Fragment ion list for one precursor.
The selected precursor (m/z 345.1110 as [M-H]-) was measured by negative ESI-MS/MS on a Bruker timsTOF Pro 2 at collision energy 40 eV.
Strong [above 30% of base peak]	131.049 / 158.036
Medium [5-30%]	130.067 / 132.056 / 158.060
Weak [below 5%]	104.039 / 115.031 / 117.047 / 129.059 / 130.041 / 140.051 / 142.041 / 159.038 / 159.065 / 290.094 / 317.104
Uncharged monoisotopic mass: 346.1178. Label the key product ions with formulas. 158.060 C10H8NO-; 130.067 C9H8N-; 115.031 C7H3N2-. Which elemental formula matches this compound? C18H14N6O2. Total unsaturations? 15. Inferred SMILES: Cc1nc(-c2ccco2)ccc1C(=O)Nc1ccc(-n2cnnn2)cc1.
